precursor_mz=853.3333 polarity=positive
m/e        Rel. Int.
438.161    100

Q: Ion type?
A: [2M+Na]+
Q: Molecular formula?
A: C22H23F2N3O3
Q: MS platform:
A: Bruker timsTOF Pro 2
Q: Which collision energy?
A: 20 eV
Q: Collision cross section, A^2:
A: 274.2
